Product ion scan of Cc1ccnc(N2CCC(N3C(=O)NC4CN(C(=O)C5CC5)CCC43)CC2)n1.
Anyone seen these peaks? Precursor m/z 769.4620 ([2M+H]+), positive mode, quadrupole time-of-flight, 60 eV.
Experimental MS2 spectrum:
peak(122.071, 8) [C6H8N3+]
peak(176.115, 7)
peak(176.119, 6) [C10H14N3+]
peak(385.234, 100) [C20H29N6O2+]
CCS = 283.2
